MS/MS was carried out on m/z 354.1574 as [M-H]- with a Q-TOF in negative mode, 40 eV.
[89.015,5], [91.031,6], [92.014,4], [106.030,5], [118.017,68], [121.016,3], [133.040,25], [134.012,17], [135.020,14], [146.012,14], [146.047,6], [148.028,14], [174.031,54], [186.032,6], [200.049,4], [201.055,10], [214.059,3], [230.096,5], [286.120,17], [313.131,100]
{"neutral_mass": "355.1644", "formula": "C18H21N5O3", "rdbe": "11", "smiles": "Cc1noc2ncc(C(=O)NCC3CCCOC3c3ccnn3C)cc12"}
